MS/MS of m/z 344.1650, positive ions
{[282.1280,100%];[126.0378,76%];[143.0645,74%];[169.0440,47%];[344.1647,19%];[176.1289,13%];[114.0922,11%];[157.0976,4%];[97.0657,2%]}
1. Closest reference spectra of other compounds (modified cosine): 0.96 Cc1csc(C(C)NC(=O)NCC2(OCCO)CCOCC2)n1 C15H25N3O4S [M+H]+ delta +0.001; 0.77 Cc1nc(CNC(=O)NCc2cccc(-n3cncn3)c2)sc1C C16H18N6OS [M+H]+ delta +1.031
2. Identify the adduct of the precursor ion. [M+H]+
3. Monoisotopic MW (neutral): 343.1566
4. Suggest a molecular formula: C15H25N3O4S
5. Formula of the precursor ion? C15H26N3O4S+
6. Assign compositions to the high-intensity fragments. 282.1280 C13H20N3O2S+, 176.1289 C8H18NO3+, 169.0440 C7H9N2OS+, 143.0645 C6H11N2S+, 126.0378 C6H8NS+
7. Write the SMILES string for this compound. C(=O)(NCC1(OCCO)CCOCC1)NC(C)c1ncc(C)s1
8. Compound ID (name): 1-{[4-(2-hydroxyethoxy)oxan-4-yl]methyl}-3-[1-(5-methyl-1,3-thiazol-2-yl)ethyl]urea
9. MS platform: Bruker timsTOF Pro 2
10. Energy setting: 20 eV
11. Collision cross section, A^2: 182.0
